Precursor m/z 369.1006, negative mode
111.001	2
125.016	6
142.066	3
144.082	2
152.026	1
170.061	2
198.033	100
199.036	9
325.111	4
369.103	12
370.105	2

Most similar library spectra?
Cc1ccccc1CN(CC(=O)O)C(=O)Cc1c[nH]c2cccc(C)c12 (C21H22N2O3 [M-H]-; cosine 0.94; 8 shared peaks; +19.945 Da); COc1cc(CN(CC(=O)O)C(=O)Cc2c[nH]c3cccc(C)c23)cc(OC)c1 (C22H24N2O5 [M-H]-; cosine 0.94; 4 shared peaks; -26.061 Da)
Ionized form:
[M-H]-
Give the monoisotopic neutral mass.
370.1084
Formulas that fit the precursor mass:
C12H23ClN4O5S (+0.3 ppm), C20H19ClN2O3 (-1.5 ppm), C12H21Cl2FN6O2 (-2.2 ppm), C18H15F5N2O (-7.0 ppm); 124 CHNOPSFCl formulas within 10 ppm
Assigned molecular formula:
C20H19ClN2O3
In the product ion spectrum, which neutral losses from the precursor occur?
CO2 (carbon dioxide) to 325.111
Resolved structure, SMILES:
Cc1cccc2[nH]cc(CC(=O)N(CC(=O)O)Cc3ccc(Cl)cc3)c12
Which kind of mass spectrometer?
Bruker timsTOF Pro 2
Collision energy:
stepped 20/40/60 eV
Collision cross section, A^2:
193.4
